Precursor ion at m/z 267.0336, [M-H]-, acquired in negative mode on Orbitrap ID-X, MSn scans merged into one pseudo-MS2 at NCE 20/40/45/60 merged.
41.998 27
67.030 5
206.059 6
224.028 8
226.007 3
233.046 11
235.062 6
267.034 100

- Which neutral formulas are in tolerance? C6H11F3O8 (+1.0 ppm), C12H10ClFN2O2 (-2.3 ppm), C9H13FO6S (-3.0 ppm), C13H8N4OS (-3.8 ppm); 18 CHNOPSFCl formulas within 5 ppm
- Which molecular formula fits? C13H8N4OS
- Which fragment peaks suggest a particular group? 41.998 = cyanate
- What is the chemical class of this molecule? Organoheterocyclic compounds / Benzothiazoles
- Suggested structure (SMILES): c1cc2ncsc2c2c1NC(=O)C2=Cc1cnc[nH]1
